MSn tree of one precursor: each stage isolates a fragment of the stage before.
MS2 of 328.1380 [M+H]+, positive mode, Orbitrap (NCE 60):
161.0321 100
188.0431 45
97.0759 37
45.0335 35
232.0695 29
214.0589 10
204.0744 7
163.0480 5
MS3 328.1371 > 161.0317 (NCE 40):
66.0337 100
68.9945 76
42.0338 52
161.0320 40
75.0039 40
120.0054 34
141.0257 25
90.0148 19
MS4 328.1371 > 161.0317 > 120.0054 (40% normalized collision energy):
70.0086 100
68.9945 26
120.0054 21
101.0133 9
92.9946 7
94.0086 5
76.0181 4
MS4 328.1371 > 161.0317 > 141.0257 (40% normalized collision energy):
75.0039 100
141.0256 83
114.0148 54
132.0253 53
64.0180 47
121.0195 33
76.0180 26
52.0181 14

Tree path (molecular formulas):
C14H17F3N5O+ -(C8H13N3O)-> C6H4F3N2+ -(C2H3N)-> C4HF3N+
C14H17F3N5O+ -(C8H13N3O)-> C6H4F3N2+ -(FH)-> C6H3F2N2+
1. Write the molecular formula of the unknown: C14H16F3N5O
2. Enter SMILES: Cc1cc(C)n(CCNC(=O)c2cc(C(F)(F)F)nc(C)n2)n1
